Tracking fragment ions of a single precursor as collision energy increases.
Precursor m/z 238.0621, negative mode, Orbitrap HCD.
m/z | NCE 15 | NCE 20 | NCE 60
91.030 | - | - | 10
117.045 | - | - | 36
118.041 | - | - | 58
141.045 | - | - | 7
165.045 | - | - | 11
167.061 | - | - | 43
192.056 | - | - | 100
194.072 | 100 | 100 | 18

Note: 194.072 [C12H8N3-] is the top peak at low CE, replaced by 192.056 [C12H6N3-] once the energy is high.
{"adduct": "[M-H]-", "formula": "C13H9N3O2", "smiles": "O=C(O)c1cccnc1-n1cnc2ccccc21"}
